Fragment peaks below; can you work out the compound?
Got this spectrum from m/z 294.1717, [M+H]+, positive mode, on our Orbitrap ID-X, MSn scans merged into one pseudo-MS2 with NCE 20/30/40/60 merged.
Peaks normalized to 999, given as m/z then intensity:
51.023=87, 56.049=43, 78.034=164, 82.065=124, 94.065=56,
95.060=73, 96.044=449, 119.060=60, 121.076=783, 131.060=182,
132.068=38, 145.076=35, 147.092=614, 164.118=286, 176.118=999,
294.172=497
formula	C17H19N5
smiles	c1ccc(N2CCN(Cc3nc4ccccc4[nH]3)CC2)nc1
